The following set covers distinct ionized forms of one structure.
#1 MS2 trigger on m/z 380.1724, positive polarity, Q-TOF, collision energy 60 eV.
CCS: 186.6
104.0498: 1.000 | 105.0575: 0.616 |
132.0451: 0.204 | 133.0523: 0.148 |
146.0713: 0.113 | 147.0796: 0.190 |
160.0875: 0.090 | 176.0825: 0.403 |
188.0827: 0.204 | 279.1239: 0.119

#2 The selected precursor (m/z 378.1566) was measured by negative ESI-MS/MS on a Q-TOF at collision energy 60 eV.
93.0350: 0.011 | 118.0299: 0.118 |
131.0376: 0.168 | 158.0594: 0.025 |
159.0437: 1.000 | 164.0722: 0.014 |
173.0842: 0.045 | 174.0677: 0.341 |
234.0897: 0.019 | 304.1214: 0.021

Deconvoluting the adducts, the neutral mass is 379.1651 from 380.1724 as [M+H]+, 379.1639 from 378.1566 as [M-H]-.
Formula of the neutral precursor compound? C20H21N5O3. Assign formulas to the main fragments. from the [M-H]- precursor, 174.0677 C9H8N3O-, 173.0842 C9H9N4-, 118.0299 C7H4NO-. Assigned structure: CCNC(=O)c1cccc(NC(=O)COc2ccc(-c3ncnn3C)cc2)c1.
